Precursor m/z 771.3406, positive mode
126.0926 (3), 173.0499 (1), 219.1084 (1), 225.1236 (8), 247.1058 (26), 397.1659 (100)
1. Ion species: [2M+Na]+
2. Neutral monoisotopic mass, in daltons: 374.1754
3. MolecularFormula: C19H23FN4O3
4. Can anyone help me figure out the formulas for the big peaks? 126.0926 C7H12NO+
5. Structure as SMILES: c1(-c2ccc(F)c(C)c2)noc(CCC(=O)N2CCN(C)C(=O)C2(C)C)n1
6. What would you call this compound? 4-{3-[3-(4-fluoro-3-methylphenyl)-1,2,4-oxadiazol-5-yl]propanoyl}-1,3,3-trimethylpiperazin-2-one
7. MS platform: Bruker timsTOF Pro 2
8. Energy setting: 60 eV
9. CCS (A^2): 267.9
